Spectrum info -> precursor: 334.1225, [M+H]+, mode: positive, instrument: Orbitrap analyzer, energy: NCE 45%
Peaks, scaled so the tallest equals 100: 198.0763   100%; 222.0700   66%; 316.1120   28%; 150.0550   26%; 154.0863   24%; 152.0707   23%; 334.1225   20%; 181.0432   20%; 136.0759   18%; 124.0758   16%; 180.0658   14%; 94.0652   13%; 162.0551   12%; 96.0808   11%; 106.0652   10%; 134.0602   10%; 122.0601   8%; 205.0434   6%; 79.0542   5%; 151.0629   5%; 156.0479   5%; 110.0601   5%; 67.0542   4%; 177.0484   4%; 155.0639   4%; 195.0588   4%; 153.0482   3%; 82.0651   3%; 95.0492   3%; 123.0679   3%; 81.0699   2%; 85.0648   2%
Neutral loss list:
H2O (water) to 316.1120
Molecular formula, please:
C16H19N3O3S
Functional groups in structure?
amide; thiazole
Proposed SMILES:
O=C(Nc1nc2c(s1)CCCC2)c1coc(C2CCOCC2)n1
